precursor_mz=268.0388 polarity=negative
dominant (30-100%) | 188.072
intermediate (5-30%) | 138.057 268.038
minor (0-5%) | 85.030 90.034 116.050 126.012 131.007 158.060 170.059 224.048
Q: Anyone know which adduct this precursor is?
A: [M-H]-
Q: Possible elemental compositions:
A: C12H12ClNO4 (+2.2 ppm), C6H12F4NO4P (+7.7 ppm), C13H10F3NS (-9.4 ppm); 35 CHNOPSFCl formulas within 10 ppm
Q: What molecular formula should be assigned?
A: C12H12ClNO4
Q: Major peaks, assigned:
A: 224.048 C11H11ClNO2-, 188.072 C11H10NO2-, 138.057 C7H8NO2-
Q: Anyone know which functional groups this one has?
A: carboxylic acid; amide; benzene ring; aryl chloride
Q: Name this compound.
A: 2-chloro-5-(oxolane-3-amido)benzoic acid
Q: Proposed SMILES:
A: O=C(O)c1cc(NC(=O)C2CCOC2)ccc1Cl
Q: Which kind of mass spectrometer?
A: Bruker timsTOF Pro 2
Q: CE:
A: 20/40/60 eV combined
Q: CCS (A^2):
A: 159.3
